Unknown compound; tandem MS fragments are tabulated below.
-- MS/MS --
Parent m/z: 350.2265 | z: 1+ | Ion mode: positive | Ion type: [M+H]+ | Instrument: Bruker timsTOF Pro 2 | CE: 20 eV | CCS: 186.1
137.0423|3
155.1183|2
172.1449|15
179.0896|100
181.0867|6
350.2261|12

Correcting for [M+H]+, the parent compound comes out at 350.2265 - 1.0073 = 349.2192 Da.
21 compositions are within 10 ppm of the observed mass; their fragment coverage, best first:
C19H31N3OS +1.3 ppm, 96%
C11H27N9O4 +1.8 ppm, 96%
C12H28FN9S +5.7 ppm, 82%
C15H31N3O6 -5.9 ppm, 14%
Same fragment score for C19H31N3OS and C11H27N9O4; reported formula C19H31N3OS (error +1.3 ppm, RDBE 6).
Main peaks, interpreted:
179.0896 C11H15S+, loss of C8H17N3O
172.1449 C8H18N3O+, loss of C11H14S
137.0423 C8H9S+, loss of C11H23N3O
Fragment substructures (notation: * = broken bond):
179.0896 *C(C)c1ccc(SC(C)C)cc1
172.1449 *NC(=O)N1CCC(CN(C)C)C1
Final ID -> CN(C)CC1CCN(C(=O)NC(C)c2ccc(SC(C)C)cc2)C1 | C19H31N3OS
